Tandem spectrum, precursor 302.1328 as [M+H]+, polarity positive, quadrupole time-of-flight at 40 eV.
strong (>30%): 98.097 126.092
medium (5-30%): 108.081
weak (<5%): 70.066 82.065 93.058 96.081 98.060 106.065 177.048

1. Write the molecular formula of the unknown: C16H19N3OS
2. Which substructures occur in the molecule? amide, tertiary amine, benzene ring, piperidine, thiazole
3. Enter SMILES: CN1CCC(C(=O)Nc2ncc(-c3ccccc3)s2)CC1
4. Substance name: 1-methyl-N-(5-phenyl-1,3-thiazol-2-yl)piperidine-4-carboxamide
